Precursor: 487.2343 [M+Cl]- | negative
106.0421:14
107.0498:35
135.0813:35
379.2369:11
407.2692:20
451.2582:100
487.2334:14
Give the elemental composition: C27H36N2O4. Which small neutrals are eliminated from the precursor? ClH (hydrogen chloride) to 451.2582. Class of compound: Phenylpiperidines. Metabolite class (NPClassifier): Terpenoids; Diterpenoids. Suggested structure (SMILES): CCOc1cc(CC(=O)NC(CC(C)C)c2ccccc2N2CCCCC2)ccc1C(=O)O. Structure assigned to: Repaglinide. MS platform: Orbitrap ID-X, MSn scans merged into one pseudo-MS2. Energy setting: NCE 15/20/40/60 merged.
